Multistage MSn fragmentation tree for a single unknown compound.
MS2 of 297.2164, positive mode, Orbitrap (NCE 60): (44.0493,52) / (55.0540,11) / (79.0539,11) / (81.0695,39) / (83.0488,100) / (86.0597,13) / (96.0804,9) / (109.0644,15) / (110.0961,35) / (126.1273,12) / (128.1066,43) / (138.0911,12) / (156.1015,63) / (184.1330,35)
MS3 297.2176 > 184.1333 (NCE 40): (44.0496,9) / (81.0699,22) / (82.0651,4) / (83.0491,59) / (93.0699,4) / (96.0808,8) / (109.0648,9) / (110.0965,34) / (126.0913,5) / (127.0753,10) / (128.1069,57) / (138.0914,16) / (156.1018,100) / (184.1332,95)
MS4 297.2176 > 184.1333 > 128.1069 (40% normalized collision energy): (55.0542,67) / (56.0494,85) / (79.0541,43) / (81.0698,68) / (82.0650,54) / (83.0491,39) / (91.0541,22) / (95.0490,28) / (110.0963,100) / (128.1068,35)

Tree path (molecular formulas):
C16H29N2O3+ -(C6H11NO)-> C10H18NO2+ -(C3H4O)-> C7H14NO+
Question: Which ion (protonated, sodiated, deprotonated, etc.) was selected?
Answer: [M+H]+
Question: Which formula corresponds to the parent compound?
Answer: C16H28N2O3
Question: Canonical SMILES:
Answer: CC(C)CC1C(=O)NCCCN1C(=O)CCC1CCOC1
